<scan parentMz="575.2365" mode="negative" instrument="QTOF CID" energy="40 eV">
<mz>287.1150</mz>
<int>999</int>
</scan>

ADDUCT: [2M-H]-
NEUTRAL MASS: 288.1222
FORMULA: C14H16N4O3
PRECURSOR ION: C28H31N8O6-
FRAGMENTS: 287.1150 C14H15N4O3-
